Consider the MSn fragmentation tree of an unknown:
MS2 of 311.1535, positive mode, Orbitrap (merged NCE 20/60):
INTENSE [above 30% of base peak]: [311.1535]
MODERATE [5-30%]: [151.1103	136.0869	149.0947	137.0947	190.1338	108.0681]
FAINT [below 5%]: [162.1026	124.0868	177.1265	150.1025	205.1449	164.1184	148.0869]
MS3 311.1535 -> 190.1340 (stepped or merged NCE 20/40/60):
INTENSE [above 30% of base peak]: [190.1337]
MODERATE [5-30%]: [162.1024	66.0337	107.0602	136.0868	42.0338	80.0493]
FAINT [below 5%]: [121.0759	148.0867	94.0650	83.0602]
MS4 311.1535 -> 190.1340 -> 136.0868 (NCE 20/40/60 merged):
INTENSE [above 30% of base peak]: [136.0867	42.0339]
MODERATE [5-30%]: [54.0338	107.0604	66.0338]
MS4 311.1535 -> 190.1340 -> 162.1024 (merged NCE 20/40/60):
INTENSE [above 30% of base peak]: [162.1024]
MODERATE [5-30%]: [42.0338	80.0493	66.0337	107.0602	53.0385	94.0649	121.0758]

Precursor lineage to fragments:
C14H23N4O2S+ -(C3H7NO2S)-> C11H16N3+ -(C4H6)-> C7H10N3+
C14H23N4O2S+ -(C3H7NO2S)-> C11H16N3+ -(C2H4)-> C9H12N3+
adduct: [M+H]+
formula: C14H22N4O2S
smiles: O=S(=O)(NC1CCCN(c2cc(C)nc(C)n2)C1)C1CC1
